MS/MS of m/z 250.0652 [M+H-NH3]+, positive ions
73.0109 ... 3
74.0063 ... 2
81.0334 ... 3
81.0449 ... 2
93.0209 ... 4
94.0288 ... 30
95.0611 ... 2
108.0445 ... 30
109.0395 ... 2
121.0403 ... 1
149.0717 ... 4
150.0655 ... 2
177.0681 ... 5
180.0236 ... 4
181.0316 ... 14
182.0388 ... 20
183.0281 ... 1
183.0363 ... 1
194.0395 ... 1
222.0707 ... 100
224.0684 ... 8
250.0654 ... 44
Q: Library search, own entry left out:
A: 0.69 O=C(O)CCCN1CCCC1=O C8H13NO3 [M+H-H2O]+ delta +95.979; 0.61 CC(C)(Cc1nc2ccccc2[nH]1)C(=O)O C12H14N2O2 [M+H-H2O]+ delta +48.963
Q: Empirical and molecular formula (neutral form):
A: C11H14N4O2S
Q: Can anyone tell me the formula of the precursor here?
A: C11H12N3O2S+
Q: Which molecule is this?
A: 2-{[5-(furan-2-yl)-4-methyl-4H-1,2,4-triazol-3-yl]sulfanyl}butanamide
Q: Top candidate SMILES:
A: c1ccoc1-c1nnc(SC(CC)C(N)=O)n1C
Q: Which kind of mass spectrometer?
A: Bruker timsTOF Pro 2
Q: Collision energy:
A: stepped 20/40/60 eV
Q: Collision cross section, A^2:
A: 148.4
